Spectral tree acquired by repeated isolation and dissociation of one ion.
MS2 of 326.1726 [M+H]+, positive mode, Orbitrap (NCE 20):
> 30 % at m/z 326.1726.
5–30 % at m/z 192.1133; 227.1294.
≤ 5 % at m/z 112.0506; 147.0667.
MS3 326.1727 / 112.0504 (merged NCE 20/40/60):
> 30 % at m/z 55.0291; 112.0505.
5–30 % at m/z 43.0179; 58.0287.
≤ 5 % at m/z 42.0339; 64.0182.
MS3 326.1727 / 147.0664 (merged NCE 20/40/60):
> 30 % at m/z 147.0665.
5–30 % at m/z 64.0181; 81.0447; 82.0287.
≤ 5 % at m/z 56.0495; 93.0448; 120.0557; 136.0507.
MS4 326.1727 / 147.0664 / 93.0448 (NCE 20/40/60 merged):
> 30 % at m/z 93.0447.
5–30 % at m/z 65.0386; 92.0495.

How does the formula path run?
C16H20N7O+, minus C12H14N4 gives C4H6N3O+
C16H20N7O+, minus C9H13N3O gives C7H7N4+, minus C2H2N2 gives C5H5N2+
Question: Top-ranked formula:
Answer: C16H19N7O
Question: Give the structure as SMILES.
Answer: n1[nH]c(=O)n(C)c1C1C(C2CC2)CCN1c1ncnn2cccc12
